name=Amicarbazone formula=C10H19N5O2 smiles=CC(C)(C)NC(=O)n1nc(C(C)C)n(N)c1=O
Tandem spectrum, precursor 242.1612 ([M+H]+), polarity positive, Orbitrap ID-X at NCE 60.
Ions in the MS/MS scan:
ProductMz    Height
  41.0385         6
  43.0541         7
  55.0540        15
  70.0648         9
  85.0757        11
 113.0705         5
 143.0925       100
